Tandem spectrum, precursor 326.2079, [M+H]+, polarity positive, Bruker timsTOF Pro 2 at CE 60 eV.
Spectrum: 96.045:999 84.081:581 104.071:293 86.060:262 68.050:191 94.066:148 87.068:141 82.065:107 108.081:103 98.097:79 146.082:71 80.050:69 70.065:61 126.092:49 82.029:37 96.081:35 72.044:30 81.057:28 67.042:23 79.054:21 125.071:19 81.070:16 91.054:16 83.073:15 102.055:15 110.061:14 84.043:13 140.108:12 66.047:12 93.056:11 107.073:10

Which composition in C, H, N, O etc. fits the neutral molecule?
C16H27N3O4
List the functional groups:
amide; tertiary amine; morpholine
Report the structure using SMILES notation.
Cc1cc(CN2CC(COCC(=O)N(C)C)OC(C)(C)C2)on1
